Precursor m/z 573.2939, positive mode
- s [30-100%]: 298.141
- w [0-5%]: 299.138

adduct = [2M+Na]+
neutral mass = 275.1521
formula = C16H21NO3
precursor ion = C32H42N2NaO6+
fragments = 298.141 C16H21NNaO3+
instrument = Bruker timsTOF Pro 2
collision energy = 20 eV
ccs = 239.9
